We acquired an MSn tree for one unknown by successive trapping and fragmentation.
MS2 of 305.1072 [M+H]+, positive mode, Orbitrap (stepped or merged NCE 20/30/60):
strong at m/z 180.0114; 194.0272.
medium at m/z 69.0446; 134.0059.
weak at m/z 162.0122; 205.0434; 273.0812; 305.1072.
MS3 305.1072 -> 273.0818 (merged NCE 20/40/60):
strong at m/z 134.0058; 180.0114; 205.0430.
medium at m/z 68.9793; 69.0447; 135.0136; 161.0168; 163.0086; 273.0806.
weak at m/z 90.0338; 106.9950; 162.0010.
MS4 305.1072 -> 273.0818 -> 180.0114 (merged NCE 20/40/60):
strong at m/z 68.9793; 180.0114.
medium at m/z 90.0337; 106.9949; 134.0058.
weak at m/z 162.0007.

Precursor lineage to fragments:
C14H17N4O2S+ -(CH4O)-> C13H13N4OS+
Q: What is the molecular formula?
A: C14H16N4O2S
Q: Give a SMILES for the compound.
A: COC(=O)c1cc2cc(CNCCn3ccnc3)sc2[nH]1
